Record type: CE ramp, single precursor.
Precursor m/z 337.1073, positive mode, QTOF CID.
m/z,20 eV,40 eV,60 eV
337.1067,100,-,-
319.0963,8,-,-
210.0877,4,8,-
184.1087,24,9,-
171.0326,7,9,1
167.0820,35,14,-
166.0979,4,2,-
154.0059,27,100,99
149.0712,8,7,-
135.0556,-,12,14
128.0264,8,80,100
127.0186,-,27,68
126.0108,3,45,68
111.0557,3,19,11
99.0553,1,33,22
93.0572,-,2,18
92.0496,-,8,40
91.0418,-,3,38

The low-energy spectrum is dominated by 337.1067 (C15H18ClN4O3+), the high-energy spectrum by 128.0264 (C6H7ClN+).
adduct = [M+H]+
formula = C15H17ClN4O3
smiles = c1(Cl)cnccc1CC(=O)NC1COCC1Oc1cnn(C)c1
